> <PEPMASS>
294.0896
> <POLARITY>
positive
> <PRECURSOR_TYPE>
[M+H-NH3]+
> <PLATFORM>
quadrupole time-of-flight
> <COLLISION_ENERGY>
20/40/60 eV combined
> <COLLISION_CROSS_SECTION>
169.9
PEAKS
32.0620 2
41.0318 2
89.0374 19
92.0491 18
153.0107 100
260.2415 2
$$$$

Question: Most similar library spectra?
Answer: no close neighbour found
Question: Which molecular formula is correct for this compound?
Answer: C15H19ClN2O3
Question: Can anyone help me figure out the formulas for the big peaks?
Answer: 153.0107 C8H6ClO+, 92.0491 C6H6N+, 89.0374 C7H5+
Question: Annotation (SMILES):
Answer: c1cc(Cl)c(C)cc1C(=O)N1CCCC1(COC)C(N)=O
